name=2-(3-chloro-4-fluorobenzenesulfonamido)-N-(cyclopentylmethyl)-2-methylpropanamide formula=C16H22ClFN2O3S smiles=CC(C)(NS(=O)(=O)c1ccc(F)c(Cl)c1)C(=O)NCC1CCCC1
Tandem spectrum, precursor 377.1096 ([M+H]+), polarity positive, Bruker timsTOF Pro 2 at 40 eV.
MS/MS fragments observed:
[
140.144 | 100 C9H18N+
192.953 | 81 C6H3ClFO2S+
128.991 | 38 C6H3ClF+
250.011 | 29 C9H10ClFNO2S+
83.086 | 17 C6H11+
168.139 | 17 C10H18NO+
86.060 | 16 C4H8NO+
156.997 | 13
176.958 | 12 C6H3ClFOS+
100.112 | 10 C6H14N+
98.096 | 4 C6H12N+
]
